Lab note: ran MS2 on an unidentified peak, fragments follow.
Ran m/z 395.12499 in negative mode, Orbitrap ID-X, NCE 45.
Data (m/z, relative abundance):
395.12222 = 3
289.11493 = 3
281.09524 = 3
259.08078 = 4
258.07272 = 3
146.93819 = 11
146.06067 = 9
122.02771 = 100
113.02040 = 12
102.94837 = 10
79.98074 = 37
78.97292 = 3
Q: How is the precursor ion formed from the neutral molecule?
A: [M-H]-
Q: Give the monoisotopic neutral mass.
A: 396.1319
Q: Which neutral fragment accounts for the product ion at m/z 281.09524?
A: C6H4F2
Q: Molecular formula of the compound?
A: C19H22F2N2O3S
Q: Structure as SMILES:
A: CC(CNS(=O)(=O)C(C)C)c1ccc(NC(=O)c2cc(F)cc(F)c2)cc1
